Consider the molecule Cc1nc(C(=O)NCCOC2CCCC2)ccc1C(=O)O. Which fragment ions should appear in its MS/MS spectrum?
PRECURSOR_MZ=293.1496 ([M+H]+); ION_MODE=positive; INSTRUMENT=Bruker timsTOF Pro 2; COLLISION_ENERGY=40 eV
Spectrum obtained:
80.0497; 3 = C5H6N+
90.0342; 4 = C6H4N+
93.0342; 5
108.0454; 5 = C6H6NO+
118.0295; 16 = C7H4NO+
136.0400; 100 = C7H6NO2+
145.0404; 2 = C8H5N2O+
154.0511; 2
163.0510; 49 = C8H7N2O2+
164.0348; 16 = C8H6NO3+
182.0458; 7
207.0771; 26 = C10H11N2O3+
CCS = 173.8
